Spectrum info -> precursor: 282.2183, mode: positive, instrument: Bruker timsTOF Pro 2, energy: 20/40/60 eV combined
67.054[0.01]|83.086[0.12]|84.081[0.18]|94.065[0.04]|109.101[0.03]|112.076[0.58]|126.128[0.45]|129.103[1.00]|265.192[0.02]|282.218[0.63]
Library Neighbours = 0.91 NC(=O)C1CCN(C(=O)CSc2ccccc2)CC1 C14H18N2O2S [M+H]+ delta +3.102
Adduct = [M+H]+
Formula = C15H27N3O2
Fragments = 129.103 C6H13N2O+, 126.128 C8H16N+, 112.076 C6H10NO+, 94.065 C6H8N+, 84.081 C5H10N+, 83.086 C6H11+
Smiles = NC(=O)C1CCN(C(=O)C(N)CC2CCCCC2)CC1
